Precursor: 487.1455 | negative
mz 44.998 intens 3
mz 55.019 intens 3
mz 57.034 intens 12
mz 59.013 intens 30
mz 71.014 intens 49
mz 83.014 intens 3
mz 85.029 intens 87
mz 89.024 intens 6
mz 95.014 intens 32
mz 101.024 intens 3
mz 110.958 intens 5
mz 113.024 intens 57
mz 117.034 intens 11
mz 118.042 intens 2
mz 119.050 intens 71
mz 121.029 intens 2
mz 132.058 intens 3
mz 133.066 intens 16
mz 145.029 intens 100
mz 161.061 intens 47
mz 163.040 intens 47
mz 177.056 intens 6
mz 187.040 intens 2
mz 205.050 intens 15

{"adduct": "[M-H]-", "candidate_formulas": "C21H28O13 (-0.4 ppm), C15H30Cl2F4N6OS (+2.6 ppm), C23H22F2N4O6 (+4.2 ppm); 197 CHNOPSFCl formulas within 5 ppm", "formula": "C21H28O13", "smiles": "O=C(C=Cc1ccc(O)cc1)OCC1OC(O)C(OC2OC(CO)C(O)C(O)C2O)C(O)C1O", "instrument": "Orbitrap ID-X", "collision_energy": "60% (normalized)"}
